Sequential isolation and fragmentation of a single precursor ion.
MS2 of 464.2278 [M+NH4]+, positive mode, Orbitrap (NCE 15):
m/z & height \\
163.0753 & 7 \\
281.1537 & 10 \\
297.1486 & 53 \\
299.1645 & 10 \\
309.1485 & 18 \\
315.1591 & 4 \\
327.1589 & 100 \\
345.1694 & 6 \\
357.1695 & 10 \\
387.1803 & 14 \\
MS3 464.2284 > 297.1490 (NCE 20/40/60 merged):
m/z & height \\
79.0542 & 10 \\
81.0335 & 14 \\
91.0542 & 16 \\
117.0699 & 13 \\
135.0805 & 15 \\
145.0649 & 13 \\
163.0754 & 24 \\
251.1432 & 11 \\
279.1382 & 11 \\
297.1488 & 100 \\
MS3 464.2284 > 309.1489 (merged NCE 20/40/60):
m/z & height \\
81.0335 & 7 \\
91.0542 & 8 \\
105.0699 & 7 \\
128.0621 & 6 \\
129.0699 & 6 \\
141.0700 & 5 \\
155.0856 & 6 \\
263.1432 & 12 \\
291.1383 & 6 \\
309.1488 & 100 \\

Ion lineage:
C24H34NO8+ -(C5H13NO5)-> C19H21O3+
C24H34NO8+ -(C4H13NO5)-> C20H21O3+
Question: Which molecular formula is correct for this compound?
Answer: C24H30O8
Question: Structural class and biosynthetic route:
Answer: Terpenoids / Diterpenoids
Question: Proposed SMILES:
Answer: CC(=O)OCC12C(=O)CC(C)C3(CC(c4ccoc4)OC3OC(C)=O)C1CCCC21CO1
Question: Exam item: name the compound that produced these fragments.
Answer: Gnaphalidin
Question: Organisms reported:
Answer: Teucrium gnaphalodes
